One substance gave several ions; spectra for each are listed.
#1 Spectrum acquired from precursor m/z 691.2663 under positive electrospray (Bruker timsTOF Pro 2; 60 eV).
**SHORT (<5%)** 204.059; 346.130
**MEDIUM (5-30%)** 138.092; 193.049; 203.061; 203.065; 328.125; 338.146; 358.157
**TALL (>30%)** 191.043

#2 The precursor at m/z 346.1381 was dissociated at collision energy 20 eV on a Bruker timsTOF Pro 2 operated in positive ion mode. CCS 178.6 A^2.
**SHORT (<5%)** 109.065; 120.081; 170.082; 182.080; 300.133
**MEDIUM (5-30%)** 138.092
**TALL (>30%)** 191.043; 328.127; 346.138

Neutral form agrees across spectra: 345.1295 from 691.2663 as [2M+H]+, 345.1308 from 346.1381 as [M+H]+.
Formula	C15H18F3N3O3
Fragments	from the [2M+H]+ precursor, 191.043 C7H6F3N2O+
Smiles	c1c(C(=O)N2CCC3(CC2)CC3C(=O)O)c(C)nn1CC(F)(F)F
